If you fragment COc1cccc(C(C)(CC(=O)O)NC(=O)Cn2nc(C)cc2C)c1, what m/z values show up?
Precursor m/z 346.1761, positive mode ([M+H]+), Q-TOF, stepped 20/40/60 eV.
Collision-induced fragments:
strong (>30%): 109.076 147.081 154.098
medium (5-30%): 91.054 115.055 117.070 132.057 151.076 175.076 193.086 346.177
weak (<5%): 79.055 97.076 107.049 119.086 131.049
CCS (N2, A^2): 184.1
